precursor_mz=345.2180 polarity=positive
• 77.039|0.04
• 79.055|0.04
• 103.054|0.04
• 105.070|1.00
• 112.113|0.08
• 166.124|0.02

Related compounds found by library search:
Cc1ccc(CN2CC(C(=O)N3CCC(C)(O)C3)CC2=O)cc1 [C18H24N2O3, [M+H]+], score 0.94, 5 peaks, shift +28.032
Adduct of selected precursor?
[M+H]+
Formula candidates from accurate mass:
C12H30ClFN6O2 (+1.3 ppm), C20H28N2O3 (+2.1 ppm), C10H26F2N8O3 (+3.3 ppm), C16H32F3O2P (+4.4 ppm), C13H25FN8O2 (+6.6 ppm); 27 CHNOPSFCl formulas within 10 ppm
Formula:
C20H28N2O3
Note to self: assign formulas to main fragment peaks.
112.113 C7H14N+; 105.070 C8H9+; 79.055 C6H7+
Best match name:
N-cyclopropyl-N-(2-hydroxy-2-methylpropyl)-1-[(4-methylphenyl)methyl]-5-oxopyrrolidine-3-carboxamide
Structure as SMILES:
Cc1ccc(CN2CC(C(=O)N(CC(C)(C)O)C3CC3)CC2=O)cc1
MS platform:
Bruker timsTOF Pro 2
Energy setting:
40 eV
Collision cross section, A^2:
184.8
